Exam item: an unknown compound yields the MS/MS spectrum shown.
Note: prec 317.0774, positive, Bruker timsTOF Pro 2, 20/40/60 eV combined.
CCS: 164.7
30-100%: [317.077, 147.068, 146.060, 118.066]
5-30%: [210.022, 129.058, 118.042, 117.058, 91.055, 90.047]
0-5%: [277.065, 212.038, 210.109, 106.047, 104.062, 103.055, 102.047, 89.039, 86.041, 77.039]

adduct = [M+H]+
neutral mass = 316.0693
precursor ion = C13H15F2N2O3S+
fragments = 210.022 C9H8NO3S+, 147.068 C9H9NO+, 146.060 C9H8NO+, 118.066 C8H8N+, 118.042 C8H6O+
formula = C13H14F2N2O3S
rdbe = 7
groups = lactam; sulfonamide; benzene ring; pyrrolidine
smiles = O=C1NCCc2ccc(S(=O)(=O)N3CC(F)C(F)C3)cc21
